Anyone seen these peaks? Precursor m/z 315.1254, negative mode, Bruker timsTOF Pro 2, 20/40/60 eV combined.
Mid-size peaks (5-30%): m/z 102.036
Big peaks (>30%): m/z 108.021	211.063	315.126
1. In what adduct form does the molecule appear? [M-H]-
2. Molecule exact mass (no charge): 316.1324
3. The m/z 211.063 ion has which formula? C11H7N4O-
4. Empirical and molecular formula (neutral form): C19H16N4O
5. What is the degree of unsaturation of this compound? 14
6. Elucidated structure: N#Cc1cccc(C(=O)Nc2ccnn2CCc2ccccc2)c1
7. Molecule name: 3-cyano-N-[1-(2-phenylethyl)-1H-pyrazol-5-yl]benzamide
